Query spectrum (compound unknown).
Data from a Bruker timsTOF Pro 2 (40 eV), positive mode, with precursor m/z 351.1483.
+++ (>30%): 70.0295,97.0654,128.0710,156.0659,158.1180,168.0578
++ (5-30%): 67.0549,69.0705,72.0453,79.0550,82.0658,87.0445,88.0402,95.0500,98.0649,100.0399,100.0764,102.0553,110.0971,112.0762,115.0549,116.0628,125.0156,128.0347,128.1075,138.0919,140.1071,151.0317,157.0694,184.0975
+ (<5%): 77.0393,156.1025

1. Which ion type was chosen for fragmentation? [M+H]+
2. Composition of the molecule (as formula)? C18H23ClN2O3
3. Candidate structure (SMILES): O=C(NC1CC1c1cccc(Cl)c1)N1CCOC2(CCOCC2)C1
4. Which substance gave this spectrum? N-[(1R,2S)-2-(3-chlorophenyl)cyclopropyl]-1,9-dioxa-4-azaspiro[5.5]undecane-4-carboxamide
